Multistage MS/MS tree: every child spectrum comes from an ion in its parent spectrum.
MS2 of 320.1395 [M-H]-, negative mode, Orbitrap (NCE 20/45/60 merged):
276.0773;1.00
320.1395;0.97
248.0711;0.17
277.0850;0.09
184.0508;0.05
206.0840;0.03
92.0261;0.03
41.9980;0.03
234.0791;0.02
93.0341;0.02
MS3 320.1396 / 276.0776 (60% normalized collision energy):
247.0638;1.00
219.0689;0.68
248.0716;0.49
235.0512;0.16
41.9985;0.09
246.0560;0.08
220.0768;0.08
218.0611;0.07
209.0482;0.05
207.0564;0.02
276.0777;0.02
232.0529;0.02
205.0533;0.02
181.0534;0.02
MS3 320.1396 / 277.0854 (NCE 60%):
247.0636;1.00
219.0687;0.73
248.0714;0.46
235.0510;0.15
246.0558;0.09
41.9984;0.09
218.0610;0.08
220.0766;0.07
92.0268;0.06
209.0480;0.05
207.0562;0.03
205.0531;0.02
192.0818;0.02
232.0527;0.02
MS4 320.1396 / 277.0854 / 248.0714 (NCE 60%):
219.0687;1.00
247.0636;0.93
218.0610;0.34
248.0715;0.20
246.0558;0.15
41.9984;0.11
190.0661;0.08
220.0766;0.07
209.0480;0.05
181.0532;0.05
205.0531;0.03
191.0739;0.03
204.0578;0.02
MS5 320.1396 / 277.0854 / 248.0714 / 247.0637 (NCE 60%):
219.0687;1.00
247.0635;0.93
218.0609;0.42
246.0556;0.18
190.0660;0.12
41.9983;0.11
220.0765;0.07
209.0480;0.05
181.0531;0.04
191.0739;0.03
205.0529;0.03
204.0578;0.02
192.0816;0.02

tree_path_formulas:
C19H18N3O2-, minus C3H8 gives C16H10N3O2-
C19H18N3O2-, minus C3H7 gives C16H11N3O2-, minus HN2 gives C16H10NO2-, minus H gives C16H9NO2-
Question: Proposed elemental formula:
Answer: C19H19N3O2
Question: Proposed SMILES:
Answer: CC(C)Oc1ccc(C(=O)Nc2cccc(-c3ccn[nH]3)c2)cc1
